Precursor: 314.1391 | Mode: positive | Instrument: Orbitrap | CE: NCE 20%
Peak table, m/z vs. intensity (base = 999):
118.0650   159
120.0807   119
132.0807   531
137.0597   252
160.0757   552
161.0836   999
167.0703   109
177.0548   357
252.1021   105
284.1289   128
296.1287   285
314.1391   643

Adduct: [M+H]+
Neutral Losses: H2O (water) to 296.1287, CH2O (formaldehyde) to 284.1289
Formula: C18H19NO4
Rdbe: 10
Smiles: COc1cc(CO)ccc1OCC(=O)N1CCc2ccccc21
